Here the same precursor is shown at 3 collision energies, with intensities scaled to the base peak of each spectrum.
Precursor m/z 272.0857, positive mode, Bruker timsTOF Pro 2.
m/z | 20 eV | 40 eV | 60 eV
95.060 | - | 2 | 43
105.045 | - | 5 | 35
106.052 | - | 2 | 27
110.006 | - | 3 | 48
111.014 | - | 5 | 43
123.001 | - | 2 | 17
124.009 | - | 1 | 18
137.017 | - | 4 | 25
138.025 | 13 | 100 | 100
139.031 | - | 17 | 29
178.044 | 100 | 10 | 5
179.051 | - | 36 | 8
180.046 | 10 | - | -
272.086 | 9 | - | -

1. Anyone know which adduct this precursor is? [M+H]+
2. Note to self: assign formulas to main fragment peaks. 178.044 C8H8N3S+
3. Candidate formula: C14H13N3OS
4. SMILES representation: Cn1cc(-c2csc(COc3ccccc3)n2)cn1
